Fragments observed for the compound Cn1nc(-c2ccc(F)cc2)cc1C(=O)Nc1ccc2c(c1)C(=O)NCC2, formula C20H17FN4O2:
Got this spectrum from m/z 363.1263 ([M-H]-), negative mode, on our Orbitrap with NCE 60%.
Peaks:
m=41.998 i=24
m=52.019 i=5
m=54.034 i=100
m=100.019 i=4
m=120.025 i=22
m=132.045 i=29
m=187.050 i=53
